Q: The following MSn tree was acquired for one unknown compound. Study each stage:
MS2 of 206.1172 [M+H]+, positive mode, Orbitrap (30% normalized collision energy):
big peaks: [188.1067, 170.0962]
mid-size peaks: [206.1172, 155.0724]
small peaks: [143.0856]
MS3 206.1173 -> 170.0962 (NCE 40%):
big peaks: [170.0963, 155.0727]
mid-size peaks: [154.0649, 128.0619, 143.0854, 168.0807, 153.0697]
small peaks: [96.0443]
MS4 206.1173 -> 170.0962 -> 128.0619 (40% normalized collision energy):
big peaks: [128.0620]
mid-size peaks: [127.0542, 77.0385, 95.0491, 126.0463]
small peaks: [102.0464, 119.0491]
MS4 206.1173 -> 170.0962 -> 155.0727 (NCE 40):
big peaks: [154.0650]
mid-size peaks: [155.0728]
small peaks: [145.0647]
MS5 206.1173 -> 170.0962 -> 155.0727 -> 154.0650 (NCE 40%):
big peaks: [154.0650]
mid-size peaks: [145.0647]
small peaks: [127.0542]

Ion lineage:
C12H16NO2+ -(H4O2)-> C12H12N+ -(C2H4N)-> C10H8+
C12H16NO2+ -(H4O2)-> C12H12N+ -(CH3)-> C11H9N+ -(H)-> C11H8N+
Formula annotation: C12H15NO2. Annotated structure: Cc1ccc(N2CCCC2)c(C(=O)O)c1.
